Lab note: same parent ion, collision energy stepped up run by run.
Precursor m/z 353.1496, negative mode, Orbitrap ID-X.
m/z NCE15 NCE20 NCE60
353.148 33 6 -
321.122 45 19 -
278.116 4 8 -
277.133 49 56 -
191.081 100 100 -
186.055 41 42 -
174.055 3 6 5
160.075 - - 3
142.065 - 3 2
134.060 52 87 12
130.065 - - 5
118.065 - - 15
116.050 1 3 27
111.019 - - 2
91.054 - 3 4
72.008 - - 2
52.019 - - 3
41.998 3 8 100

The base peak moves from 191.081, C10H11N2O2-, at the lowest energy to 41.998, CNO-, at the highest.
ADDUCT	[M-H]-
FRAGMENTS	321.122 C19H17N2O3-, 277.133 C18H17N2O-, 191.081 C10H11N2O2-, 186.055 C11H8NO2-, 134.060 C8H8NO-, 118.065 C8H8N-, 116.050 C8H6N-, 41.998 CNO-
FORMULA	C20H22N2O4
SMILES	COC(=O)C(Cc1ccccc1)NC(=O)CNC(=O)c1ccc(C)cc1
